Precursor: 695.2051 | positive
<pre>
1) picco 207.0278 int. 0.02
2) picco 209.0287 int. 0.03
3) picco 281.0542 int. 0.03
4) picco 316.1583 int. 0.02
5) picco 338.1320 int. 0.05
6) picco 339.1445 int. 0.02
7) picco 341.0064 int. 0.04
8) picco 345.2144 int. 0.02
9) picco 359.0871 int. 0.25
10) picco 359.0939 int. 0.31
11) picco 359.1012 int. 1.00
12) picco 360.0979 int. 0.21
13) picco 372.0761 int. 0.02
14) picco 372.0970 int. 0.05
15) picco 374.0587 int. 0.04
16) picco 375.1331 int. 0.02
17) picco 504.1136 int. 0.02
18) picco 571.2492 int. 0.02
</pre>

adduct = [2M+Na]+
neutral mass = 336.1086
formula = C17H15F3N2O2
instrument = Bruker timsTOF Pro 2
collision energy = stepped 20/40/60 eV
ccs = 249.6
